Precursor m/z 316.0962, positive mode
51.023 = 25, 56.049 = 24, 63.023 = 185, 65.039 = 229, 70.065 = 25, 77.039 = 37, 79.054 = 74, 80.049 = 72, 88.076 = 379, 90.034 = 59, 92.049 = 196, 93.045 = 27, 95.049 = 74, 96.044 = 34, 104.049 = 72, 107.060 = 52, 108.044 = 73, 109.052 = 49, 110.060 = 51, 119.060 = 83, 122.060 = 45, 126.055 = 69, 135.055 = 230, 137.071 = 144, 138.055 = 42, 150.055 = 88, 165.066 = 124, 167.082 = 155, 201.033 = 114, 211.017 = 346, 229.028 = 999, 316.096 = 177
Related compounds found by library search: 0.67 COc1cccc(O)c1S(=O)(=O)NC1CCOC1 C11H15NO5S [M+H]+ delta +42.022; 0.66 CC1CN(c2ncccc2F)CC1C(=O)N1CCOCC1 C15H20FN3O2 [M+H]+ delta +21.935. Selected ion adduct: [M+H]+. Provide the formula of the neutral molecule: C12H17N3O5S. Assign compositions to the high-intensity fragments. 229.028 C8H9N2O4S+, 211.017 C8H7N2O3S+, 167.082 C8H11N2O2+, 137.071 C7H9N2O+, 135.055 C7H7N2O+, 92.049 C6H6N+, 88.076 C4H10NO+, 63.023 C5H3+. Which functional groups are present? carboxylic acid; sulfonamide; pyridine; morpholine. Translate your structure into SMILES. O=C(O)c1cccc(CCNS(=O)(=O)N2CCOCC2)n1. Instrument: Orbitrap ID-X, MSn scans merged into one pseudo-MS2. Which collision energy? merged NCE 15/20/40/60.
